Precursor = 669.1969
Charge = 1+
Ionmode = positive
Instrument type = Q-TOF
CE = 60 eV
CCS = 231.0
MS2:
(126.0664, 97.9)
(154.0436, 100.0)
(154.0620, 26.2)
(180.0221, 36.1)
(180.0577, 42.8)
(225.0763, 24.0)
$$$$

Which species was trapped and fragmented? [2M+H]+. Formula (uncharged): C14H15ClN6O2. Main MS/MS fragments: 180.0577 C10H11ClN+, 180.0221 C9H7ClNO+, 154.0436 C8H9ClN+. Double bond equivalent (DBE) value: 10. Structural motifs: amide; benzene ring; aryl chloride. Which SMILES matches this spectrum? C(C(=O)NC(C)C(=O)N1CCc2ccc(Cl)cc21)n1cnnn1.
